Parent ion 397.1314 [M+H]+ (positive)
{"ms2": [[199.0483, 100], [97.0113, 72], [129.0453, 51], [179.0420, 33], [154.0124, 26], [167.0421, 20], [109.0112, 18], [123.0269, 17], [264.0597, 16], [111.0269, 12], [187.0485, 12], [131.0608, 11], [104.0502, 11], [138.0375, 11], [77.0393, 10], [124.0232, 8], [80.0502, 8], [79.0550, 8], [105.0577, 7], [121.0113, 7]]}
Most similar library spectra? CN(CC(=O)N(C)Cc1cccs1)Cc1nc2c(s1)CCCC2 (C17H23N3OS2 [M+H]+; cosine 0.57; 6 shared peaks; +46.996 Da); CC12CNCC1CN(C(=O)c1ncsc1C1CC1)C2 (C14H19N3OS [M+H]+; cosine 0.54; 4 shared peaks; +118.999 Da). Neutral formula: C18H19F3N4OS. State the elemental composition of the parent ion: C18H20F3N4OS+. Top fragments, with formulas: 199.0483 C9H6F3N2+, 179.0420 C9H5F2N2+, 167.0421 C8H5F2N2+, 129.0453 C8H5N2+, 109.0112 C6H5S+. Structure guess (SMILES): CN(C)C(CNC(=O)Cn1c(C(F)(F)F)nc2ccccc21)c1cccs1. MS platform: Bruker timsTOF Pro 2. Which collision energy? 60 eV. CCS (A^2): 187.0.
